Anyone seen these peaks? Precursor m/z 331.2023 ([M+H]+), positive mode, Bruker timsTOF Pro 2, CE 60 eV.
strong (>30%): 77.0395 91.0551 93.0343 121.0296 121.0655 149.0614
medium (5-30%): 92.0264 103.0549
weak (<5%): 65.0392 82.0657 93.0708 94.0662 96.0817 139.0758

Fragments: 149.0614 C9H9O2+; 121.0655 C8H9O+; 121.0296 C7H5O2+; 103.0549 C8H7+; 93.0343 C6H5O+; 92.0264 C6H4O+; 91.0551 C7H7+; 77.0395 C6H5+
Diagnostic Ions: 77.0395 = phenyl
Formula: C19H26N2O3
Smiles: c1c(OCC)cccc1C(=O)N1CC2(CCNCC2)C2COCC21
